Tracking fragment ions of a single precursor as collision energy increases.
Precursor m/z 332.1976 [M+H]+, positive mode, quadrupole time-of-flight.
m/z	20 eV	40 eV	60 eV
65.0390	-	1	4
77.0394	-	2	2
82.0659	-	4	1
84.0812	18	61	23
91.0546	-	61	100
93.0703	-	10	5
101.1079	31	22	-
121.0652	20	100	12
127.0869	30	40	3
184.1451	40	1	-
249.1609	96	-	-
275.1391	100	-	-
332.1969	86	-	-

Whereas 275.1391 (C15H19N2O3+) is the most intense fragment under gentle conditions, 91.0546 (C7H7+) prevails under harsh ones.
Formula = C18H25N3O3
Name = 1-{1-[2-(2-methoxyphenyl)acetyl]piperidin-4-yl}-3-(prop-2-en-1-yl)urea
Smiles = C=CCNC(=O)NC1CCN(C(=O)Cc2ccccc2OC)CC1
